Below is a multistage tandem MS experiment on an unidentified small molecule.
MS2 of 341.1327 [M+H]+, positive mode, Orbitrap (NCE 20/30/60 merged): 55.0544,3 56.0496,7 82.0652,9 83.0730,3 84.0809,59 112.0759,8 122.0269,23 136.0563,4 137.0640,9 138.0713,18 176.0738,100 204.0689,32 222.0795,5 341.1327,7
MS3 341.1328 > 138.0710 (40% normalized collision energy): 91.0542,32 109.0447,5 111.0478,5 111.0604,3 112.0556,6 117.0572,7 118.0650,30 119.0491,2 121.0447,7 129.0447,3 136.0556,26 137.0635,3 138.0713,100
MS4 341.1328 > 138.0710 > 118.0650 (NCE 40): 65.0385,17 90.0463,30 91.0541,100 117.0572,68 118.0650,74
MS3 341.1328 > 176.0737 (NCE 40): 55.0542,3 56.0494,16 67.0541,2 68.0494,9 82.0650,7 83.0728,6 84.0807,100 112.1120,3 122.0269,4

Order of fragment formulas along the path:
C16H22FN2O3S+ -(C8H13NO3S)-> C8H9FN+ -(FH)-> C8H8N+
C16H22FN2O3S+ -(C9H8FNO)-> C7H14NO2S+
formula: C16H21FN2O3S
smiles: C1CC(C(=O)N2CCc3cc(F)ccc32)CCN1S(=O)(=O)CC
